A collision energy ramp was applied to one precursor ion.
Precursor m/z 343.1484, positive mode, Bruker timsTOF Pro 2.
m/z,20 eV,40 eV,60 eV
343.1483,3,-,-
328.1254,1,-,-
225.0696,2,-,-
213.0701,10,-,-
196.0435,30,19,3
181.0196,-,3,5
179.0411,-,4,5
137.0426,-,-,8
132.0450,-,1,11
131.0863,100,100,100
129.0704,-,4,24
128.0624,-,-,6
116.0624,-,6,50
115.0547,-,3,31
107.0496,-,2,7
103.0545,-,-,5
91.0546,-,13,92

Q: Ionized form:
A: [M+H]+
Q: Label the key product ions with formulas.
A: 196.0435 C9H10NO2S+; 132.0450 C8H6NO+; 131.0863 C10H11+; 129.0704 C10H9+; 116.0624 C9H8+; 115.0547 C9H7+; 91.0546 C7H7+
Q: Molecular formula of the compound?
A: C19H22N2O2S
Q: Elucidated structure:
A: CS(=O)c1ccc(CNC(=O)NCc2ccc3c(c2)CCC3)cc1
